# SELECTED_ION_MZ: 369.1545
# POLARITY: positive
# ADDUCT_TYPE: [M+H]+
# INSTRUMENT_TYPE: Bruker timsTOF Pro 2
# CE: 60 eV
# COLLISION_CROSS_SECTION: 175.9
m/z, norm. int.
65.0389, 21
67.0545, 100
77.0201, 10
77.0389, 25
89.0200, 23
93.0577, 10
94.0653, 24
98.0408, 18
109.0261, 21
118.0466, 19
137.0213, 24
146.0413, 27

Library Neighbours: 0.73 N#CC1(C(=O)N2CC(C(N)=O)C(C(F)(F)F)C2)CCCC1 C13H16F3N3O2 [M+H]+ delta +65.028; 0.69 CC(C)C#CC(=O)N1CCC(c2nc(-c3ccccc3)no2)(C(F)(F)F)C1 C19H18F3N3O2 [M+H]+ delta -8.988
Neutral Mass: 368.1460
Formula: C17H19F3N4O2
Rdbe: 9
Smiles: CC1CC(C#N)(C(=O)N2CCC(c3nc(C4CC4)no3)(C(F)(F)F)C2)C1
